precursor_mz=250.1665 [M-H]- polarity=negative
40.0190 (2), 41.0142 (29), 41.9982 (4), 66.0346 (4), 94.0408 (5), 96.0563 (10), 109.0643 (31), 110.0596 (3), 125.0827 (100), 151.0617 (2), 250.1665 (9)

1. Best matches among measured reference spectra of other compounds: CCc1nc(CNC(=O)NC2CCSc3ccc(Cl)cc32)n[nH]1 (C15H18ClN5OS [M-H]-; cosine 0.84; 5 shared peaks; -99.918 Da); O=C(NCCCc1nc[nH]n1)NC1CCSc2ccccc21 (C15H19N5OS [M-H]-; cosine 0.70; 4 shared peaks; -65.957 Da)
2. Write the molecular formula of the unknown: C12H21N5O
3. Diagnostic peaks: 41.9982 = cyanate
4. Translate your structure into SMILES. c1(CNC(=O)NC2(C)CCCC2)nc(CC)n[nH]1
5. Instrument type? Orbitrap ID-X, MSn scans merged into one pseudo-MS2
6. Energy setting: NCE 15/20/40/60 merged
